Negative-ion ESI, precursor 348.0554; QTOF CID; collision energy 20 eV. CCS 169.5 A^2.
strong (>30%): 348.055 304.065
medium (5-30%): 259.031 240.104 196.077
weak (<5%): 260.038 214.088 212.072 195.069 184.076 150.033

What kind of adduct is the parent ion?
[M-H]-
Which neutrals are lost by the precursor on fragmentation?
CO2 (carbon dioxide) to 304.065
Determine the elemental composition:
C16H15NO6S
Annotated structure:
Cc1cccc(NS(=O)(=O)c2cccc3c2OCCO3)c1C(=O)O
